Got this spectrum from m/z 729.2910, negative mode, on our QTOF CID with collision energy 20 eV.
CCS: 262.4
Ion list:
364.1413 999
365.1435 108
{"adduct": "[2M-H]-", "neutral_mass": "365.1488", "formula": "C19H19N5O3"}
